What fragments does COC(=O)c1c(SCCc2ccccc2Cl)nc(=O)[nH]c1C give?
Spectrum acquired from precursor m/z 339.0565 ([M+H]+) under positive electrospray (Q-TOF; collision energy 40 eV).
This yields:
169.0071(72) C6H5N2O2S+,
139.0313(701) C8H8Cl+,
103.0544(999) C8H7+,
77.0387(139) C6H5+
